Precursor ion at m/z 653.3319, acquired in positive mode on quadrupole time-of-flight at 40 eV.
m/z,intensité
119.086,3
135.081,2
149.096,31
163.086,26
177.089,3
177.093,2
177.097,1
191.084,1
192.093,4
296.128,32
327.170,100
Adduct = [2M+H]+
Formula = C19H22N2O3
Fragments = 327.170 C19H23N2O3+; 296.128 C18H18NO3+; 149.096 C10H13O+
Name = N-methyl-3-[2-(2,3,6-trimethylphenoxy)acetamido]benzamide
Smiles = CNC(=O)c1cccc(NC(=O)COc2c(C)ccc(C)c2C)c1
